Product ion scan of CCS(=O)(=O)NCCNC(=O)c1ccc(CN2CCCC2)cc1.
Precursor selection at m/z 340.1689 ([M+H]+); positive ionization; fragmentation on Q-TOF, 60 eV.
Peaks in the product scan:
m/e	INTENSITY	label
90.0468	1.00	C7H6+
118.0418	0.92
120.0813	0.65	C8H10N+
91.0546	0.64	C7H7+
106.0658	0.53	C7H8N+
105.0703	0.20
89.0393	0.19	C7H5+
77.0390	0.12	C6H5+
119.0729	0.12	C8H9N+
103.0546	0.07	C8H7+
132.0818	0.07	C9H10N+
70.0656	0.07	C4H8N+
